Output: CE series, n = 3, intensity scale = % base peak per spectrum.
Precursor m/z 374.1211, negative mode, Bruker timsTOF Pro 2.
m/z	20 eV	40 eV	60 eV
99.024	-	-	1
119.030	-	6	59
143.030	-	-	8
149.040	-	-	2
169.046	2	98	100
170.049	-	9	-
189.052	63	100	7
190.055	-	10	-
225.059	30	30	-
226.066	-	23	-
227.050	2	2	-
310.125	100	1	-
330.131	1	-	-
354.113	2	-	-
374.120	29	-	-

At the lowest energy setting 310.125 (C19H17FNO2-) is the base peak; at the highest, 169.046 (C12H6F-) is.
Adduct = [M-H]-
Fragments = 310.125 C19H17FNO2-, 189.052 C12H7F2-, 169.046 C12H6F-
Formula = C20H19F2NO4
Smiles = O=C(O)CN(C(=O)c1ccc(-c2ccc(F)cc2)cc1F)C1CCOCC1
